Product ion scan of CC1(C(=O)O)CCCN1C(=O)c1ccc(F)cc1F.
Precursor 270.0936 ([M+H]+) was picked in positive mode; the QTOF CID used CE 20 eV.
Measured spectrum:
BIG PEAKS (>30%):
141.0152, 224.0891
MID-SIZE PEAKS (5-30%):
84.0810, 270.0939
Ion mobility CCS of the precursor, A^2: 151.1
